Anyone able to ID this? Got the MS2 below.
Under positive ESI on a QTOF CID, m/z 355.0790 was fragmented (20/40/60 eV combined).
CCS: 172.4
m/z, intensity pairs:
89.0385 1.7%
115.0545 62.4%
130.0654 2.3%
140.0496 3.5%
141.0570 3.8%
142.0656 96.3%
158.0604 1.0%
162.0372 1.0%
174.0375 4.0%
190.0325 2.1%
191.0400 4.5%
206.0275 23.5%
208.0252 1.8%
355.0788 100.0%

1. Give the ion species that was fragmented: [M+H]+
2. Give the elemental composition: C15H18N2O4S2
3. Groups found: sulfonamide; benzene ring; pyridine
4. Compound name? N-[(1,1-dioxo-1lambda6-thiolan-3-yl)methyl]-3-methylquinoline-8-sulfonamide
5. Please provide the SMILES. c1ccc(S(=O)(=O)NCC2CCS(=O)(=O)C2)c2ncc(C)cc12
